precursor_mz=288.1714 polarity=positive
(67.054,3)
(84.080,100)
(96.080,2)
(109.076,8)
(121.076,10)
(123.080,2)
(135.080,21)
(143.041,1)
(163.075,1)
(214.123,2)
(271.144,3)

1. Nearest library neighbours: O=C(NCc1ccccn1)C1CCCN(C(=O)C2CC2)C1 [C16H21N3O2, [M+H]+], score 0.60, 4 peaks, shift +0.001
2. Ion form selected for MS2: [M+H]+
3. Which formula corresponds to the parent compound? C16H21N3O2
4. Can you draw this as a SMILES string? Cc1ccc(C)c(OCc2nc(C3(N)CCCC3)no2)c1
5. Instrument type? Orbitrap ID-X
6. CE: NCE 20%
